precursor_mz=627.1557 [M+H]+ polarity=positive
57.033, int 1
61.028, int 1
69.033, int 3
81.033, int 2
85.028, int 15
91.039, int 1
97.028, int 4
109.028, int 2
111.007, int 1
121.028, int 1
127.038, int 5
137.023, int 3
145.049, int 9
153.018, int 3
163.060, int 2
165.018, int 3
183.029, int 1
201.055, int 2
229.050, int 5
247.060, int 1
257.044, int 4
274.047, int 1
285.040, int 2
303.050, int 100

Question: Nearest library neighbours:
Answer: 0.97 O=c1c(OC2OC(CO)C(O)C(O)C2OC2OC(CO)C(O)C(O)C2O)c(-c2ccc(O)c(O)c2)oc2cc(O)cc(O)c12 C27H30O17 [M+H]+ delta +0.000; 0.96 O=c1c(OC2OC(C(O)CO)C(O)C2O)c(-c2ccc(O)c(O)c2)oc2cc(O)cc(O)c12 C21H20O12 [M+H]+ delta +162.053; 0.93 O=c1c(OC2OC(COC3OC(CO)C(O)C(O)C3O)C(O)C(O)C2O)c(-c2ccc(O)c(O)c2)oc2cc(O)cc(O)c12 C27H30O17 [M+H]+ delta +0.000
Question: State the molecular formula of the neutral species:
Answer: C27H30O17
Question: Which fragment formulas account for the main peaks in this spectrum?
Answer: 303.050 C15H11O7+, 257.044 C14H9O5+, 153.018 C7H5O4+, 145.049 C6H9O4+, 127.038 C6H7O3+, 97.028 C5H5O2+, 85.028 C4H5O2+, 69.033 C4H5O+
Question: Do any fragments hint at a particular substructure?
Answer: 153.018 = flavonoid A-ring RDA ion (1,3A+)
Question: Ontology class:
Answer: Flavonoid glycosides
Question: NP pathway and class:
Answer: Shikimates and Phenylpropanoids / Flavonoids / Flavonols
Question: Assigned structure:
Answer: c12cc(O)cc(O)c1c(=O)c(OC1OC(CO)C(OC3OC(CO)C(O)C(O)C3O)C(O)C1O)c(-c1ccc(O)c(O)c1)o2
Question: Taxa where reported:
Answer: Prunus persica, Prunus dulcis and 1 more
Question: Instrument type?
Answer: Orbitrap ID-X
Question: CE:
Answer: stepped or merged NCE 15/20/30/60
